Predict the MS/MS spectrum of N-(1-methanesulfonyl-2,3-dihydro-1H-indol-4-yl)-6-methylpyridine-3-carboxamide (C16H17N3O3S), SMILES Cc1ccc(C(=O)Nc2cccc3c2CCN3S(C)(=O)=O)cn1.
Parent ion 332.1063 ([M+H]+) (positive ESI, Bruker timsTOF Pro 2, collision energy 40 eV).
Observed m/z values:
93.058	8	C6H7N+
117.058	3	C8H7N+
120.045	7	C7H6NO+
122.061	4	C7H8NO+
132.070	4	C8H8N2+
169.077	6	C11H9N2+
183.092	6	C12H11N2+
197.108	35	C13H13N2+
207.092	4	C14H11N2+
208.100	8
209.107	9	C14H13N2+
210.103	33	C13H12N3+
224.119	100	C14H14N3+
226.111	17	C14H14N2O+
252.114	38	C15H14N3O+
CCS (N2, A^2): 165.7
